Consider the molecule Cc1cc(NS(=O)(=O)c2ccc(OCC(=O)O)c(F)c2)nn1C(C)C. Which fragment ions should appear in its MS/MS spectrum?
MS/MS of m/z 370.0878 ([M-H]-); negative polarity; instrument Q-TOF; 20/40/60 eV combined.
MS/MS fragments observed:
intense, above 30% of base peak	312.0835
moderate, 5-30%	110.0177, 111.0253, 126.0120, 173.9793, 313.0787, 322.0879
